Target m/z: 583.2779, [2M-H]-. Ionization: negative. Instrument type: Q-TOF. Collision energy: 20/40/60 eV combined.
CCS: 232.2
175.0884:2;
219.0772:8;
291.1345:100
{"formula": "C15H20N2O4", "rdbe": "7", "smiles": "O=C(c1cc(O)cc(O)n1)N1CCCC(OCC2CC2)C1", "name": "6-[3-(cyclopropylmethoxy)piperidine-1-carbonyl]pyridine-2,4-diol"}
